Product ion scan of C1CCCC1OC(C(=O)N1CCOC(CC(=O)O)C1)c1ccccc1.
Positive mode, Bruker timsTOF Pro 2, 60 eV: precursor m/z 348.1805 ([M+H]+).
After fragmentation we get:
(234.113,11) <C13H16NO3+>
(150.092,43) <C9H12NO+>
(144.081,3) <C10H10N+>
(132.081,24) <C9H10N+>
(117.057,8) <C8H7N+>
(115.055,2) <C9H7+>
(105.070,100) <C8H9+>
(104.050,14) <C7H6N+>
(103.055,11) <C8H7+>
(98.060,5) <C5H8NO+>
(91.055,30) <C7H7+>
(85.029,100) <C4H5O2+>
(79.055,24) <C6H7+>
(77.039,10) <C6H5+>
Ion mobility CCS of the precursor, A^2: 181.2
